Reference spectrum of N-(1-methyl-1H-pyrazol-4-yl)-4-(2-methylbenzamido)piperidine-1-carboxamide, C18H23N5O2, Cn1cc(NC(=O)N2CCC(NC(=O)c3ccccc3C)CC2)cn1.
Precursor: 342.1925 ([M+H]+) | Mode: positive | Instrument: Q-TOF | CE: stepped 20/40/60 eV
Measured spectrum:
strong (>30%): 119.050 [C8H7O+] 91.055 [C7H7+]
medium (5-30%): 245.129 [C14H17N2O2+]
weak (<5%): 124.051 [C5H6N3O+] 342.193 [C18H24N5O2+]
CCS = 185.5
